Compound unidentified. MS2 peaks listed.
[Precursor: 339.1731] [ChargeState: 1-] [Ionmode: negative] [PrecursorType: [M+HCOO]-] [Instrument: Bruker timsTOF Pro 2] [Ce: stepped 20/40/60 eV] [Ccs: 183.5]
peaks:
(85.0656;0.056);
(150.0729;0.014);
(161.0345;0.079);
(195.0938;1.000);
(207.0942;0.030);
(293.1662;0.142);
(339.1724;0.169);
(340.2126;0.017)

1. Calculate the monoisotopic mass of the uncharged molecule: 294.1744
2. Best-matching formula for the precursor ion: C17H24FN2O4-
3. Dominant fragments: 293.1662 C16H22FN2O2-, 195.0938 C10H12FN2O-, 85.0656 C5H9O-
4. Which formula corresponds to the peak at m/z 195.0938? C10H12FN2O-
5. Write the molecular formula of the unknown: C16H23FN2O2
6. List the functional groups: alcohol; urea; benzene ring; aryl fluoride
7. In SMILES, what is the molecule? O=C(NCCCc1cccc(F)c1)NCCC1(O)CCC1
8. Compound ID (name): 1-[3-(3-fluorophenyl)propyl]-3-[2-(1-hydroxycyclobutyl)ethyl]urea
